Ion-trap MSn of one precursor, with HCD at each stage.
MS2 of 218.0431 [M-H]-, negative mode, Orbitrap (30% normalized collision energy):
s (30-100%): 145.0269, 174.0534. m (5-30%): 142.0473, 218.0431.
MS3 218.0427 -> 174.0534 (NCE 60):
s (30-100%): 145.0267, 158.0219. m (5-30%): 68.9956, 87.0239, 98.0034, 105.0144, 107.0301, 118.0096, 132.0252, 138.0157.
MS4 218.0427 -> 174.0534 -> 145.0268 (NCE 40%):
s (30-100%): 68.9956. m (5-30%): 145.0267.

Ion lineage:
C9H7F3NO2- -(CO2)-> C8H7F3N- -(CH3N)-> C7H4F3-
Q: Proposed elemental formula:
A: C9H8F3NO2
Q: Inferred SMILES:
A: O=C(O)CNc1cccc(C(F)(F)F)c1
